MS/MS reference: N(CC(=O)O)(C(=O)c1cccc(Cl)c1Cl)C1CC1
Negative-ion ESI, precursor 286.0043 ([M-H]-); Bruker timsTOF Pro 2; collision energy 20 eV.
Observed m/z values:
286.0044:100% "C12H10Cl2NO3-"
144.9619:94% "C6H3Cl2-"
212.0039:27% "C10H8Cl2N-"
178.0441:8% "C10H9ClN-"
240.0000:5% "C11H8Cl2NO-"
201.9833:2% "C8H6Cl2NO-"
